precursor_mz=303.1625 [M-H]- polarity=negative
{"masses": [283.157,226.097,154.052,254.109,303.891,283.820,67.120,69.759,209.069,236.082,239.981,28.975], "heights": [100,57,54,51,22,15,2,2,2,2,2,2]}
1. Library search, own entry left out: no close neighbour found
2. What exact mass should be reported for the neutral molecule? 304.1699
3. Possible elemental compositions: C16H21FN4O (-0.5 ppm), C15H25FO5 (+3.9 ppm), C13H22F2N4O2 (-4.3 ppm), C18H24O4 (+7.6 ppm); 19 CHNOPSFCl formulas within 10 ppm
4. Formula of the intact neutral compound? C16H21FN4O
5. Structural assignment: COCc1n[nH]c(C2CCCCN2Cc2ccccc2F)n1
6. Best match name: 1-[(2-fluorophenyl)methyl]-2-[3-(methoxymethyl)-1H-1,2,4-triazol-5-yl]piperidine
7. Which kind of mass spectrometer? Bruker timsTOF Pro 2
8. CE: stepped 20/40/60 eV
9. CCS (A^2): 177.4
